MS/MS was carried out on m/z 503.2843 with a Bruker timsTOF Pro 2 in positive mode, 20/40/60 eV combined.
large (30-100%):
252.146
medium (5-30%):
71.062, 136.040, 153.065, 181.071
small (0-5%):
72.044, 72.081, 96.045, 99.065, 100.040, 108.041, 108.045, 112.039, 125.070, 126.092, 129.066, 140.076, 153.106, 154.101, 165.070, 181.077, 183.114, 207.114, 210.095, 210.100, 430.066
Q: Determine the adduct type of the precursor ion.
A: [2M+H]+
Q: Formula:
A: C11H17N5O2
Q: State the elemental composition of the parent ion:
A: C22H35N10O4+
Q: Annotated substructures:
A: amide; lactam
Q: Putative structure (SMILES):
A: CC(C)N1CC(C(=O)NCc2c[nH]nn2)CC1=O
